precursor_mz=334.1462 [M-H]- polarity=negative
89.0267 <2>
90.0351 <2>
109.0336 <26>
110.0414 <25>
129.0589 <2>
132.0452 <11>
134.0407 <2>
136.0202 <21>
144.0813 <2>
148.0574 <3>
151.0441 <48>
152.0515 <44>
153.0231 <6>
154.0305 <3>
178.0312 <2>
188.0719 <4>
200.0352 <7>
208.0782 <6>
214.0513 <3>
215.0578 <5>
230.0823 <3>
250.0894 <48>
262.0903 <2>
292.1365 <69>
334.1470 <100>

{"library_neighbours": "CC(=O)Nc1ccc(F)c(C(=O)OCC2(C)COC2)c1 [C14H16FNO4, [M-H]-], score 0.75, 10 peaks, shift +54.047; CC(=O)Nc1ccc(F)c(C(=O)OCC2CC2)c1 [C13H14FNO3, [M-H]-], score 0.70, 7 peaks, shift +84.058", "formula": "C18H22FNO4", "neutral_losses": "C2H2O (ketene) to 292.1365", "smiles": "CC(=O)Nc1ccc(F)c(C(=O)OC2C3CCCOC3C2(C)C)c1", "instrument": "Bruker timsTOF Pro 2", "collision_energy": "40 eV", "ccs": "187.1"}
